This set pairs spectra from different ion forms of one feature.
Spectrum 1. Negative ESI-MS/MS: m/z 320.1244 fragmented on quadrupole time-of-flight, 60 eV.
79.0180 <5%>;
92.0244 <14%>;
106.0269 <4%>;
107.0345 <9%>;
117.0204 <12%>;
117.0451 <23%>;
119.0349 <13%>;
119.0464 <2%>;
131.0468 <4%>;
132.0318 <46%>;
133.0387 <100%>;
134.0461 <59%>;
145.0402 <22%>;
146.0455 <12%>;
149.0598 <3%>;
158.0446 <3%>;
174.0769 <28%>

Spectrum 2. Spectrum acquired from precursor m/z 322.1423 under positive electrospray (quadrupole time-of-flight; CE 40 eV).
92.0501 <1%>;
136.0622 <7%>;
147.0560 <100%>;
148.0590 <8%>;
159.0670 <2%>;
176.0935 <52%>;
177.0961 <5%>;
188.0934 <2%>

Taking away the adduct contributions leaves 321.1317 from 320.1244 as [M-H]-, 321.1350 from 322.1423 as [M+H]+.
formula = C16H15N7O
fragments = from the [M-H]- precursor, 174.0769 C8H8N5-, 145.0402 C8H5N2O-, 134.0461 C5H4N5-, 133.0387 C7H5N2O-, 117.0451 C7H5N2-
smiles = C(Nc1ncnc2c1ncn2C1CC1)c1ccc2[nH]c(=O)[nH]c2c1
